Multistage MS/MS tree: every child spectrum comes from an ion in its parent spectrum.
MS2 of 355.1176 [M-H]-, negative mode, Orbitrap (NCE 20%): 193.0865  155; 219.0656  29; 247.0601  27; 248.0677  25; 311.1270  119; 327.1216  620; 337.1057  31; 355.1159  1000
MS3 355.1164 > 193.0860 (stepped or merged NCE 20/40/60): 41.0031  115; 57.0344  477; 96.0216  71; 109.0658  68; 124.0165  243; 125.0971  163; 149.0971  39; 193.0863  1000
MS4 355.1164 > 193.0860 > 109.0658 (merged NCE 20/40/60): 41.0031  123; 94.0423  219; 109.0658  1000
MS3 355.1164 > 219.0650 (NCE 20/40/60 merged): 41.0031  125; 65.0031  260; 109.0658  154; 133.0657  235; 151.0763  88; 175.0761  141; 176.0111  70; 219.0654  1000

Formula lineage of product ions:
C20H19O6- -(C9H6O3)-> C11H13O3- -(C4H4O2)-> C7H9O-
C20H19O6- -(C8H8O2)-> C12H11O4-
formula	C20H20O6
smiles	CC(C)=CCc1c(O)cc(O)c2c1OC(c1ccc(O)cc1)C(O)C2=O
name	(2S,3S)-3,5,7-Trihydroxy-2-(4-hydroxyphenyl)-8-(3-methylbut-2-enyl)-2,3-dihydrochromen-4-one
